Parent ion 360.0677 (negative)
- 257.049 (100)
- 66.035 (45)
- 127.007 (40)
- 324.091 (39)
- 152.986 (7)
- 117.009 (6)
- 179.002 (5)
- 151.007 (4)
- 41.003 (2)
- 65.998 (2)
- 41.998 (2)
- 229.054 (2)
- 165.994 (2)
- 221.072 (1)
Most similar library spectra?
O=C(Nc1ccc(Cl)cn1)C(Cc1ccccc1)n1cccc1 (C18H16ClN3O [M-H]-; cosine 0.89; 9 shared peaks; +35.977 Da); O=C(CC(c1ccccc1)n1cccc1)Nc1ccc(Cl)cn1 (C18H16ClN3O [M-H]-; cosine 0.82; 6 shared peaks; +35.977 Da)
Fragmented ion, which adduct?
[M+Cl]-
Which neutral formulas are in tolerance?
C18H16ClN3O (+0.3 ppm), C12H21Cl2F4N (-1.3 ppm), C12H17F2NO7 (+3.0 ppm), C15H17ClFN3O2 (-3.2 ppm), C16H21ClNO2P (-4.8 ppm); 27 CHNOPSFCl formulas within 5 ppm
What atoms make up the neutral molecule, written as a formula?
C18H16ClN3O
Deduce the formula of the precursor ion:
C18H16Cl2N3O-
Q: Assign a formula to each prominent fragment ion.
324.091 C18H15ClN3O-, 257.049 C14H10ClN2O-, 179.002 C8H4ClN2O-, 152.986 C6H2ClN2O-, 151.007 C7H4ClN2-, 127.007 C5H4ClN2-, 117.009 C6HN2O-, 66.035 C4H4N-
Neutral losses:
ClH (hydrogen chloride) to 324.091
What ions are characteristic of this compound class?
41.998 = cyanate
Substructure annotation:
amide; benzene ring; pyridine; aryl chloride
Write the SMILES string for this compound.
C(Cc1ccccc1)(C(=O)Nc1ccc(Cl)nc1)n1cccc1
Instrument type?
Orbitrap ID-X, MSn scans merged into one pseudo-MS2
Which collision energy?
stepped or merged NCE 15/20/40/60
